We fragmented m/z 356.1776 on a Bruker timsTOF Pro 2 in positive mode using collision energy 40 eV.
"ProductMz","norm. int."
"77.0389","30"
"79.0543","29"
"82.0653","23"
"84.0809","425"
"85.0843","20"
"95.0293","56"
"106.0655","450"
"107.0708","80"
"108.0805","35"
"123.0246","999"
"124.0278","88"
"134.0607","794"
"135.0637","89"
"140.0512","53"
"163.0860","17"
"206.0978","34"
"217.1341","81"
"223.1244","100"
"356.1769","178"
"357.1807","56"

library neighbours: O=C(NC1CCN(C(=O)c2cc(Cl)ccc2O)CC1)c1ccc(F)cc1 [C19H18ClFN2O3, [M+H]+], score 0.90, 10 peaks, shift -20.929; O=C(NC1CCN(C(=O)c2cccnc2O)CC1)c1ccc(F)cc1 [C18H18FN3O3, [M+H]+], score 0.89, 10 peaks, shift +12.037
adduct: [M+H]+
candidate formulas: C11H24F2N7O2P (+1.7 ppm), C20H22FN3O2 (+2.0 ppm), C19H27ClFNO2 (-3.1 ppm); 48 CHNOPSFCl formulas within 10 ppm
formula: C20H22FN3O2
precursor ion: C20H23FN3O2+
smiles: Cc1ccc(CC(=O)N2CCC(NC(=O)c3ccccc3F)CC2)cn1
name: 2-fluoro-N-{1-[2-(6-methylpyridin-3-yl)acetyl]piperidin-4-yl}benzamide
